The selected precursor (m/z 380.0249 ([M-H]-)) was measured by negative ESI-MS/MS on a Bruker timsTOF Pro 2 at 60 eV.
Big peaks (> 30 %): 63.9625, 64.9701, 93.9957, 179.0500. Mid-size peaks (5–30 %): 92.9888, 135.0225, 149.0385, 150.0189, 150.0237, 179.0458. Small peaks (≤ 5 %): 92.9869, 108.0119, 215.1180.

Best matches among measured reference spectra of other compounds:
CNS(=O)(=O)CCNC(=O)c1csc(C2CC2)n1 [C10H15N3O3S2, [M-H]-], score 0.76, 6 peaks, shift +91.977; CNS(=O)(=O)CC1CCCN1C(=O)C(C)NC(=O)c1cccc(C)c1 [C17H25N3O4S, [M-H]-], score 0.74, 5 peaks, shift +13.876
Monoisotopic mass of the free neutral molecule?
381.0317
Candidate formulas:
C13H17Cl2N3O4S (+1.3 ppm), C14H15ClF2NO5P (-5.9 ppm), C9H12ClF4N5O3S (+9.5 ppm); 173 CHNOPSFCl formulas within 10 ppm
Based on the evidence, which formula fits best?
C13H17Cl2N3O4S
Which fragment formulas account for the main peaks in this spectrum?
149.0385 C4H9N2O2S-; 93.9957 CH4NO2S-; 92.9888 CH3NO2S-; 64.9701 HO2S-; 63.9625 O2S-
Best-matching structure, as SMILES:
O=S(=O)(N(C)CC(=O)Nc1c(Cl)cccc1Cl)N1CCOCC1
What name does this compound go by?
N-(2,6-dichlorophenyl)-2-[methyl(morpholine-4-sulfonyl)amino]acetamide
